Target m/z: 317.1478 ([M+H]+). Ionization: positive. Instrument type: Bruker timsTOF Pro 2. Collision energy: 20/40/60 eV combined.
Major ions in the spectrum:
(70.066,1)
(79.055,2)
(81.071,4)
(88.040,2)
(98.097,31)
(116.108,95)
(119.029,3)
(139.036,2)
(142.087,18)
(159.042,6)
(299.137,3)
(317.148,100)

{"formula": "C15H19F3N2O2", "smiles": "O=C(NCCc1cc(F)c(F)c(F)c1)N1CCCC(CO)C1"}
